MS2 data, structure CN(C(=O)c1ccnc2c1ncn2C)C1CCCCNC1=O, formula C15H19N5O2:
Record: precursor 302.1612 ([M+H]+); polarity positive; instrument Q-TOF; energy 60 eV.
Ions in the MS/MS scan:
{"masses": [78.0347, 84.0814, 91.0296, 105.0455, 117.0329, 132.0565, 146.0720, 150.0671, 160.0512, 173.0827], "heights": [4, 7, 12, 17, 4, 100, 2, 6, 8, 2], "assignment": ["C5H4N+", "C5H10N+", "", "C6H5N2+", "", "C7H6N3+", "", "", "C8H6N3O+", "C9H9N4+"]}
Ion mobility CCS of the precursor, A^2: 167.3
